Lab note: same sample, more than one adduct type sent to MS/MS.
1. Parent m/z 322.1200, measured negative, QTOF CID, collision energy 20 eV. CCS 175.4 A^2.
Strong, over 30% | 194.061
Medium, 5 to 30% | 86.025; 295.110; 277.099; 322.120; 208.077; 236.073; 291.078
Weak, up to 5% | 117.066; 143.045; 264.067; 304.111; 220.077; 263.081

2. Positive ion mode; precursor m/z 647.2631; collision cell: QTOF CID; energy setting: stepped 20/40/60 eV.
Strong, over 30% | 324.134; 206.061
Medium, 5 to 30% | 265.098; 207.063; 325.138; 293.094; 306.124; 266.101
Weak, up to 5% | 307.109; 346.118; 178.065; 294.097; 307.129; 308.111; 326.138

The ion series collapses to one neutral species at 323.1273 from 322.1200 as [M-H]-, 323.1279 from 647.2631 as [2M+H]+.
Question: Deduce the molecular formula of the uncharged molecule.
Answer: C18H17N3O3
Question: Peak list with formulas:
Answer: from the [2M+H]+ precursor, 324.134 C18H18N3O3+; 306.124 C18H16N3O2+; 293.094 C17H13N2O3+; 265.098 C16H13N2O2+; 206.061 C14H8NO+
Question: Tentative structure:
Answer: CNC(=O)C(O)CNC(=O)c1ccccc1-c1ccccc1C#N
